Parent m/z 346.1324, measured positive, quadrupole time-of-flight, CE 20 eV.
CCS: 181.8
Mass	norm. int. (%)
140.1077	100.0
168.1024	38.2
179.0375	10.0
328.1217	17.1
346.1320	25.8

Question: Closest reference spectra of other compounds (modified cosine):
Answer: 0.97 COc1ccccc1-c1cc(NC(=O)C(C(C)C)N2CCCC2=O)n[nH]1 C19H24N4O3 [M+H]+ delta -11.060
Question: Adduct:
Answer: [M+H]+
Question: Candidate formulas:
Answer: C18H20ClN3O2 (+2.1 ppm), C8H18ClF2N9O2 (+3.2 ppm), C10H17FN9O2P (+7.1 ppm); 67 CHNOPSFCl formulas within 10 ppm
Question: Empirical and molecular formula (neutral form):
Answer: C18H20ClN3O2
Question: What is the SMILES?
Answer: CC(C)C(C(=O)Nc1ccc2c(Cl)cccc2n1)N1CCCC1=O
